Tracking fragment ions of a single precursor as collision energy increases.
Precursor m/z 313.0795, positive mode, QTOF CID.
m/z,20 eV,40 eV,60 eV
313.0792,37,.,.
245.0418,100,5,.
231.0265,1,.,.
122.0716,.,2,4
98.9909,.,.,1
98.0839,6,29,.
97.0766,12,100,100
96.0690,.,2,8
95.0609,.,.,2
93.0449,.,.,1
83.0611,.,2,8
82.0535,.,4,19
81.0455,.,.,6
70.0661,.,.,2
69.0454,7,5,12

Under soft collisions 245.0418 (C9H13N2O2S2+) leads; under hard collisions 97.0766 (C5H9N2+) leads.
{"adduct": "[M+H]+", "formula": "C12H16N4O2S2", "smiles": "C1C(c2ncc[nH]2)N(C)CCN1S(=O)(=O)c1cccs1"}
